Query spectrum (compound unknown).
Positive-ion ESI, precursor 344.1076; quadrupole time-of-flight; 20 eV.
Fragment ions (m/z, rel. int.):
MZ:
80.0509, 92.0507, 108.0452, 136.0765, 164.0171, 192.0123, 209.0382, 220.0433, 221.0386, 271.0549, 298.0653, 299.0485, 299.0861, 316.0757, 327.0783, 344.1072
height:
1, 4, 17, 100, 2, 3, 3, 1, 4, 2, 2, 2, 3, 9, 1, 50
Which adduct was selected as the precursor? [M+H]+
Which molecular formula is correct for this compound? C17H17N3O3S
Which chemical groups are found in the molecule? amide, pyridine, furan, thiazole
Structure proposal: N(Cc1cccnc1OCC)C(=O)Cc1csc(-c2ccoc2)n1
What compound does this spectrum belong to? N-[(2-ethoxypyridin-3-yl)methyl]-2-[2-(furan-3-yl)-1,3-thiazol-4-yl]acetamide
